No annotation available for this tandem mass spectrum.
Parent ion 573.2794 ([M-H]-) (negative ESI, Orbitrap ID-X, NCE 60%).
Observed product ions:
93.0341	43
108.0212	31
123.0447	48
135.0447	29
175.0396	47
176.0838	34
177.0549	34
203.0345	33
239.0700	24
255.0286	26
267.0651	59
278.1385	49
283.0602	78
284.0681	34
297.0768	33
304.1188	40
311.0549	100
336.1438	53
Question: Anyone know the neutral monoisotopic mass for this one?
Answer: 574.2890
Question: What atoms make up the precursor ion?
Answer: C30H41N2O9-
Question: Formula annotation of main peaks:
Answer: 336.1438 C17H22NO6-; 283.0602 C16H11O5-; 267.0651 C16H11O4-
Question: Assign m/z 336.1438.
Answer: C17H22NO6-
Question: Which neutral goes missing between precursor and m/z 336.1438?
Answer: C13H19NO3
Question: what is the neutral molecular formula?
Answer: C30H42N2O9
Question: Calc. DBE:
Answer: 11
Question: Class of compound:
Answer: Benzenoids > Benzene and substituted derivatives > Benzophenones
Question: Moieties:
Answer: amide; ketone; phenol; methoxy; tertiary amine; benzene ring; morpholine
Question: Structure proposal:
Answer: O(C)CCN(CCOC)C(=O)Cc1c(CC)c(O)cc(O)c1C(=O)c1ccc(OCCN2CCOCC2)c(OC)c1
